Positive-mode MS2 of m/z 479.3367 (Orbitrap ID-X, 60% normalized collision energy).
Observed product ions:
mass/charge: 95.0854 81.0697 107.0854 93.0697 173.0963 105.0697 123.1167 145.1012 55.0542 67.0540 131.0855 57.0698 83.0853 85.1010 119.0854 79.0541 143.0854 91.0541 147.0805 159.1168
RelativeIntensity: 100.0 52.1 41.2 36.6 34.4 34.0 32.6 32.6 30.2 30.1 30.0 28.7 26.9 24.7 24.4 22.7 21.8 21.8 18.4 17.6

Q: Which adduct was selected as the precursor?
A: [M+H]+
Q: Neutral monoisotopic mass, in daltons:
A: 478.3294
Q: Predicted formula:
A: C28H46O6
Q: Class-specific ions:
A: 57.0698 = butyl cation
Q: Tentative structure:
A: CC(C)C(C)CC(O)C(C)(O)C1CCC2(O)C3=CC(=O)C4CC(O)C(O)CC4(C)C3CCC12C
Q: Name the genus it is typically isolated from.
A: Polyporus
